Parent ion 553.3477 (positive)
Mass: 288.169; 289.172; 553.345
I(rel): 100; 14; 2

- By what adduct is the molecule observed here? [2M+Na]+
- Proposed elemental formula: C14H23N3O2
- MS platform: Bruker timsTOF Pro 2
- Energy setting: 20 eV
- Collision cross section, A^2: 252.3
